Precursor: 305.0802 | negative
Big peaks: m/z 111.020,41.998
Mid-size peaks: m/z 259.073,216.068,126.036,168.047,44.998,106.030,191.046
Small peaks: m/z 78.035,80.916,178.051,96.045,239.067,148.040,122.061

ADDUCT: [M+HCOO]-
NEUTRAL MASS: 260.0808
FORMULA: C10H13FN2O5
FRAGMENTS: 259.073 C10H12FN2O5-; 111.020 C4H3N2O2-; 41.998 CNO-
DIAGNOSTIC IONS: 41.998 = cyanate
RDBE: 5
CLASS: Nucleosides, nucleotides, and analogues > Pyrimidine nucleosides > Pyrimidine 2-deoxyribonucleosides
GROUPS: alcohol; pyrimidine
SMILES: CC1(F)C(O)C(CO)OC1n1ccc(=O)[nH]c1=O
INSTRUMENT: Orbitrap ID-X, MSn scans merged into one pseudo-MS2
COLLISION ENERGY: merged NCE 15/20/40/60
